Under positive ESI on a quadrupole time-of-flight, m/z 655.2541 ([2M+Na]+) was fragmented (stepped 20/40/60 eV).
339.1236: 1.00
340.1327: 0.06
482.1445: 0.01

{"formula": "C16H17FN4O2", "rdbe": "10"}
